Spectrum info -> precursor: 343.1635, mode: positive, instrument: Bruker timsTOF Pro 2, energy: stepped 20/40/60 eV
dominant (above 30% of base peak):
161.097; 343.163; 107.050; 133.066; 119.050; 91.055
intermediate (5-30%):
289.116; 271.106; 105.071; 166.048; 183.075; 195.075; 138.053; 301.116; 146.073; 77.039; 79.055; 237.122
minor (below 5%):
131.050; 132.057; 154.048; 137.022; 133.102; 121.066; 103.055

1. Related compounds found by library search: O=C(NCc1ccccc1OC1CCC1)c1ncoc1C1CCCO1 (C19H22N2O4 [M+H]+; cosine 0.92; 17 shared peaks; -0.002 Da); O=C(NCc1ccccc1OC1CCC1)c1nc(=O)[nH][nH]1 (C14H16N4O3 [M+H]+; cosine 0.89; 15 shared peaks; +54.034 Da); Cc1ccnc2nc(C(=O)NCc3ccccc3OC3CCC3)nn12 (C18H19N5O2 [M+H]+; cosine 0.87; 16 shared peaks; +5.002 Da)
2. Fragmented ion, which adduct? [M+H]+
3. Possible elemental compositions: C18H25F2O2P (+0.6 ppm), C17H21F3N2O2 (+2.1 ppm), C16H27N2O2PS (+9.2 ppm), C16H29Cl2FO2 (+9.8 ppm); 57 CHNOPSFCl formulas within 10 ppm
4. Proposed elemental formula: C17H21F3N2O2
5. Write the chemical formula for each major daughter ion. 301.116 C14H16F3N2O2+, 289.116 C13H16F3N2O2+, 271.106 C13H14F3N2O+, 195.075 C7H10F3N2O+, 183.075 C6H10F3N2O+, 166.048 C6H7F3NO+, 146.073 C10H10O+, 138.053 C5H7F3N+
6. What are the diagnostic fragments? 77.039 = phenyl
7. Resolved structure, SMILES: O=C(NCc1ccccc1OC1CCC1)C1CNCC1C(F)(F)F
